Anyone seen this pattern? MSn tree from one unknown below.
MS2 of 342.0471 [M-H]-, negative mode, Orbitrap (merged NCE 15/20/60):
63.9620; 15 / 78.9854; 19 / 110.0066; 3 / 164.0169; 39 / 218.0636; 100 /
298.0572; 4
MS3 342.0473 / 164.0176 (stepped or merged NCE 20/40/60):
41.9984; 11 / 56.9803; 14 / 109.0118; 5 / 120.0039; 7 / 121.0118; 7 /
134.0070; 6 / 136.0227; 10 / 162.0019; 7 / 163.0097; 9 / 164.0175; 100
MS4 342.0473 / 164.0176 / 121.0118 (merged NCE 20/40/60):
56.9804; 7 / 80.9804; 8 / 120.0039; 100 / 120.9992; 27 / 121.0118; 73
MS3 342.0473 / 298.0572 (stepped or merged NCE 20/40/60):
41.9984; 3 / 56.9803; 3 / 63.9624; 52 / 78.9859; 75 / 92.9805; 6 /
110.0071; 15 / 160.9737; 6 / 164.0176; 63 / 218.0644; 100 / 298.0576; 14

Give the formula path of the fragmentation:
C14H16NO5S2-, minus C6H10O4S gives C8H6NOS-, minus CHNO gives C7H5S-
C14H16NO5S2-, minus CO2 gives C13H16NO3S2-
Q: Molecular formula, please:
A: C14H17NO5S2
Q: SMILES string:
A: CS(=O)(=O)c1ccc(CNC(=O)C2(C(=O)O)CC=CCC2)s1
